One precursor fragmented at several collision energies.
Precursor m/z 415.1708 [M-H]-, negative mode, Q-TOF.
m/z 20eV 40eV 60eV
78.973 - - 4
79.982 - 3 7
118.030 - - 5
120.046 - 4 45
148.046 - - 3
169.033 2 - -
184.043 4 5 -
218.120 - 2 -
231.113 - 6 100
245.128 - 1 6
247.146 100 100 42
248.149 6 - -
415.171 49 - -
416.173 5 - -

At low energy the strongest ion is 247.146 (C14H19N2O2-), but at high energy 231.113 (C13H15N2O2-) outgrows it.
Q: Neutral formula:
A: C22H28N2O4S
Q: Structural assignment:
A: COc1ccc(CNC(=O)C2CCN(S(=O)(=O)Cc3ccccc3C)CC2)cc1
